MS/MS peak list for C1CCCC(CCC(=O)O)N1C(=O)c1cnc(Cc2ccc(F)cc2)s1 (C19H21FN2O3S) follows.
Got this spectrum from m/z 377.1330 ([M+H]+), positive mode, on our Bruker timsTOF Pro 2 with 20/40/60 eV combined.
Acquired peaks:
Peak,Ion m/z,abundance
1,95.087,32
2,98.007,58
3,109.046,232
4,123.081,22
5,138.092,72
6,140.108,84
7,166.087,20
8,192.029,253
9,194.044,29
10,220.024,408
11,377.134,1000
